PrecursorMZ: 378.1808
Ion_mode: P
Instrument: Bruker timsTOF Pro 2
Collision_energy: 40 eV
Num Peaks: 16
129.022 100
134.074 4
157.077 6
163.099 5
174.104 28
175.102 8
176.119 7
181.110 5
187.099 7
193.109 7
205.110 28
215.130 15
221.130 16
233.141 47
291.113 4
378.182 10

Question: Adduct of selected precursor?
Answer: [M+H]+
Question: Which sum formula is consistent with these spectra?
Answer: C17H24ClN7O
Question: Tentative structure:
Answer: CNC(=O)c1nc(C)c(C)c(N2CCC(NCc3nn(C)cc3Cl)C2)n1
